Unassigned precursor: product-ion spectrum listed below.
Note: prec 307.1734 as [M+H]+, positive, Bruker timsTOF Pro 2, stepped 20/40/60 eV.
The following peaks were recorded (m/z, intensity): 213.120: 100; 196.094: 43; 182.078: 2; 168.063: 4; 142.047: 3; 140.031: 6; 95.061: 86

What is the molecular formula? C16H20F2N4. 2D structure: Cc1n[nH]cc1CNCC1CCN(c2ccc(F)c(F)c2)C1.
